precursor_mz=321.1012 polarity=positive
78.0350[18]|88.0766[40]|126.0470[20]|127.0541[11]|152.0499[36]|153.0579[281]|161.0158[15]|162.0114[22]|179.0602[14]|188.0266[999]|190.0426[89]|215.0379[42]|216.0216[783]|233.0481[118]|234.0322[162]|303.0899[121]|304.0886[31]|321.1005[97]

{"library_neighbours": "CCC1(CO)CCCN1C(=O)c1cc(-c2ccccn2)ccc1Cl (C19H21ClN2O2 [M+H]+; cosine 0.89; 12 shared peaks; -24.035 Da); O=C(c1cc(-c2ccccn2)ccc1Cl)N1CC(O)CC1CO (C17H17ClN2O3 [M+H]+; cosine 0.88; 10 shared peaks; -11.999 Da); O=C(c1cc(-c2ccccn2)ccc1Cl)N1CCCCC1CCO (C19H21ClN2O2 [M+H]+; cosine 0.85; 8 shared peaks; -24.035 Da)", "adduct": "[M+H]+", "formula": "C16H17ClN2O3", "precursor_ion": "C16H18ClN2O3+", "fragments": "216.0216 C12H7ClNO+; 188.0266 C11H7ClN+; 153.0579 C11H7N+", "smiles": "O=C(NC(C)(CO)CO)c1cc(-c2ccccn2)ccc1Cl", "instrument": "Bruker timsTOF Pro 2", "collision_energy": "20/40/60 eV combined"}
